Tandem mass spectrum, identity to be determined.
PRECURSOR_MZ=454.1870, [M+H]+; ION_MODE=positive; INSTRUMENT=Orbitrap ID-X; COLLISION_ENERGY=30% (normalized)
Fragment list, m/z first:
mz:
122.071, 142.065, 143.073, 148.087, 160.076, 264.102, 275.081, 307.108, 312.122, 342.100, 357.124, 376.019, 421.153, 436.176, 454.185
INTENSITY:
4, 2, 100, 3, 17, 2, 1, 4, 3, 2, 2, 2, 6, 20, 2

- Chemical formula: C26H23N5O3
- Structural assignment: COc1ccc(NC(=O)c2cc(C)nc3cc(C)nn23)cc1OCc1ccc2ccccc2n1
